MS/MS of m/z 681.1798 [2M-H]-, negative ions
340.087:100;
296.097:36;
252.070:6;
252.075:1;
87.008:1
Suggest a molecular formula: C15H19NO6S. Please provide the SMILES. CC1(C)Cc2cccc(S(=O)(=O)N3CCOC(C(=O)O)C3)c2O1. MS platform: Bruker timsTOF Pro 2. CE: 40 eV. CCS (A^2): 237.1.
